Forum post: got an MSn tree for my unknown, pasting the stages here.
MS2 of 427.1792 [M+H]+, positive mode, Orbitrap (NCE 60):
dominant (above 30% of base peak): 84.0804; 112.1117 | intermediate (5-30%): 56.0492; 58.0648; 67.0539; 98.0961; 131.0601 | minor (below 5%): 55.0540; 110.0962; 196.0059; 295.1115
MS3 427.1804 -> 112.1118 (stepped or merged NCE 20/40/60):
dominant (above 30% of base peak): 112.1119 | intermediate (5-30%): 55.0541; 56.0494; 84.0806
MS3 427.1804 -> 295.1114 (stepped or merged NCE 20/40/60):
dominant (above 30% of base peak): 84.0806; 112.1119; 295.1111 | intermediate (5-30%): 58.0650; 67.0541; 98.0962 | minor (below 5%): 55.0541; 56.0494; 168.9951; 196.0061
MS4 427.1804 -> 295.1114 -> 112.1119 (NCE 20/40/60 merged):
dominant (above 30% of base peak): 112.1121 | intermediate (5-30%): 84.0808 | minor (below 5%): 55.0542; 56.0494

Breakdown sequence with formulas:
C22H27N4O3S+ -(C15H13N3O3S)-> C7H14N+
formula: C22H26N4O3S
smiles: CCN1CCCC1CNS(=O)(=O)c1ccccc1-c1nc(-c2ccc(C)cc2)no1
name: N-[(1-ETHYLPYRROLIDIN-2-YL)METHYL]-2-[3-(4-METHYLPHENYL)-1,2,4-OXADIAZOL-5-YL]BENZENE-1-SULFONAMIDE
